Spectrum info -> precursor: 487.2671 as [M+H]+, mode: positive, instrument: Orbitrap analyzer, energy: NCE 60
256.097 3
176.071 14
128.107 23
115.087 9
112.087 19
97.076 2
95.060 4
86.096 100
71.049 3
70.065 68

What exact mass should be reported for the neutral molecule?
486.2591
Formula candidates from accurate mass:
C25H38N6S2 (-0.2 ppm), C15H36FN10O5P (+1.3 ppm), C24H34N6O5 (+1.6 ppm), C21H41ClF2N4O2S (-1.8 ppm), C24H34F4N4O2 (-4.0 ppm); 81 CHNOPSFCl formulas within 5 ppm
MolecularFormula:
C24H34N6O5
Main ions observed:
176.071 C10H10NO2+; 128.107 C7H14NO+; 112.087 C5H10N3+; 86.096 C5H12N+; 70.065 C4H8N+
What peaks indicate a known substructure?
86.096 = leucine/isoleucine immonium
Compound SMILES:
c1cc(NC(=O)C(CCCN=C(N)N)NC(=O)C(CC(C)C)NC(C)=O)cc2oc(=O)cc(C)c12
Proposed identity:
Ac-Leu-Arg-AMC
